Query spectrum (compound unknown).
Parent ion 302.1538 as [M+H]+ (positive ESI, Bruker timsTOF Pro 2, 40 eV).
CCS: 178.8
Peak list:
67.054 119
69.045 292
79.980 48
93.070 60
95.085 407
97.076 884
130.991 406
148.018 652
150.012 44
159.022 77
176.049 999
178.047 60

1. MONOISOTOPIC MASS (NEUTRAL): 301.1460
2. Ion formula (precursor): C13H24N3O3S+
3. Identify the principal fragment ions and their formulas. 148.018 C3H6N3O2S+, 97.076 C5H9N2+, 95.085 C7H11+
4. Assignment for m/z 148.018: C3H6N3O2S+
5. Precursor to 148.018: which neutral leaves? C10H18O
6. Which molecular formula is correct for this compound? C13H23N3O3S
7. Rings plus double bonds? 4
8. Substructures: methoxy; sulfonamide; pyrazole
9. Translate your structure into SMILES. CCn1cc(S(=O)(=O)NC2CC(C)(OC)C2(C)C)cn1
